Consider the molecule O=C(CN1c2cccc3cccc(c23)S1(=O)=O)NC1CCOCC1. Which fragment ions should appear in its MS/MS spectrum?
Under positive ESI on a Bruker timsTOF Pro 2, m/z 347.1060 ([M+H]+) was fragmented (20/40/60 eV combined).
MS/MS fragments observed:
**High (above 30% of base peak)** 218.027 [C11H8NO2S+],127.055 [C10H7+],347.106 [C17H19N2O4S+]
**Mid (5-30%)** 263.049 [C12H11N2O3S+],154.066 [C11H8N+],85.065 [C5H9O+],173.030 [C10H7NS+],220.025
**Low (below 5%)** 67.054 [C5H7+],172.022 [C10H6NS+],265.047
Ion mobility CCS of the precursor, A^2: 176.3
